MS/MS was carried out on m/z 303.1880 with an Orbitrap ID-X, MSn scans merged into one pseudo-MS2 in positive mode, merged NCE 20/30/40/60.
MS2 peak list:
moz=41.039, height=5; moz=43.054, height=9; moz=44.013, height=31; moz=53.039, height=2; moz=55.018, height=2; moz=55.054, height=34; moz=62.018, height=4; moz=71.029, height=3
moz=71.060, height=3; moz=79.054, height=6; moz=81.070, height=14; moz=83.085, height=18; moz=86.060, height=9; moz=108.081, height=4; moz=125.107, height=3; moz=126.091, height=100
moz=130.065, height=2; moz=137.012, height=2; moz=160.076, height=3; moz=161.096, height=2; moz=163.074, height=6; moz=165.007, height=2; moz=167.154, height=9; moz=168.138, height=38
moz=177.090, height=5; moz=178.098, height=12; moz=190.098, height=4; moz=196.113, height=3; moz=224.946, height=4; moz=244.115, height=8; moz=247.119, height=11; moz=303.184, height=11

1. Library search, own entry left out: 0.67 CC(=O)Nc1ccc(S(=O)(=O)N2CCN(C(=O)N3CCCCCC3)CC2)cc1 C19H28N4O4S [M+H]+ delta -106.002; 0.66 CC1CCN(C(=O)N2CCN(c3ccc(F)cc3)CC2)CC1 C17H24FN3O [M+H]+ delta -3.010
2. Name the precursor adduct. [M+H]+
3. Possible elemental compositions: C15H24F2N2O2 (+0.5 ppm), C16H28FO2P (-1.2 ppm), C10H22N8O3 (-2.5 ppm); 10 CHNOPSFCl formulas within 5 ppm
4. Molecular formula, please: C15H24F2N2O2
5. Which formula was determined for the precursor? C15H25F2N2O2+
6. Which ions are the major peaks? 168.138 C10H18NO+; 167.154 C10H19N2+; 126.091 C7H12NO+; 86.060 C4H8NO+; 83.085 C6H11+; 81.070 C6H9+; 55.054 C4H7+; 44.013 CH2NO+
7. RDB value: 4
8. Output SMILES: C1(C(=O)NC2CCCC(C(=O)NC(C)C)C2)C(C)C1(F)F
